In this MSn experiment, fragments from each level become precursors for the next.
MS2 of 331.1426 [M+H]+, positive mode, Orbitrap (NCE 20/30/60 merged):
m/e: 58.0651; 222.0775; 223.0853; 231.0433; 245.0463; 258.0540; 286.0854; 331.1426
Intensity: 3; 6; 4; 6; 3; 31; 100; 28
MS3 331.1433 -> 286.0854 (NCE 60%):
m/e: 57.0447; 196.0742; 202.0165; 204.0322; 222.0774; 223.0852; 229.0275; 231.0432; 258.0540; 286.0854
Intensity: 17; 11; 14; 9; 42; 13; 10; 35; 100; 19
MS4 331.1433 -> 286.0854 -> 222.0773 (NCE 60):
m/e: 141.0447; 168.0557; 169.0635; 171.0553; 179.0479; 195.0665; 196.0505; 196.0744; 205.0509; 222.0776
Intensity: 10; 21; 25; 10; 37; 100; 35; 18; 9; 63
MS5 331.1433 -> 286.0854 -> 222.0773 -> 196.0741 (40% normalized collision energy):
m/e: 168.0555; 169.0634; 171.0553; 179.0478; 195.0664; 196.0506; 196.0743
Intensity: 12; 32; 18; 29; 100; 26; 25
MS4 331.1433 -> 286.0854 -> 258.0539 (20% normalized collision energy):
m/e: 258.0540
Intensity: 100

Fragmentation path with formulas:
C16H20ClN6+ -(C2H7N)-> C14H13ClN5+ -(C2H5Cl)-> C12H8N5+ -(CN)-> C11H8N4+
C16H20ClN6+ -(C2H7N)-> C14H13ClN5+ -(C2H4)-> C12H9ClN5+
Question: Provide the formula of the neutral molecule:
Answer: C16H19ClN6
Question: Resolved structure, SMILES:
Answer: CN(C)CCCNc1ncnc2c1cnn2-c1ccc(Cl)cc1
